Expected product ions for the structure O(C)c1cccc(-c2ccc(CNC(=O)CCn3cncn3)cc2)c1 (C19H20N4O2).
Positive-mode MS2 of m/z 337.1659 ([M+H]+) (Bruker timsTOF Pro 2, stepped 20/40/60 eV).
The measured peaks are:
intense (above 30% of base peak): m/z 197.0971
moderate (5-30%): m/z 154.0782 268.1337 337.1664
faint (below 5%): m/z 153.0702 165.0704 182.0733
Collision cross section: 175.5
